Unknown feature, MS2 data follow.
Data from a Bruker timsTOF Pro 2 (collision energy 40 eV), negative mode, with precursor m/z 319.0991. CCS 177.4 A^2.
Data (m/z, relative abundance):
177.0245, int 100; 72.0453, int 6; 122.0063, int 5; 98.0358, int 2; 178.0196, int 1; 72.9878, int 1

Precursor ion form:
[M-H]-
What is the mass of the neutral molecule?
320.1055
The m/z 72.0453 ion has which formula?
C3H6NO-
Neutral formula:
C13H16N6O2S
Substructures:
amide, urea, pyridine
Annotated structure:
c1(-c2ccccn2)nnc(NC(=O)N(C)CCC(=O)NC)s1
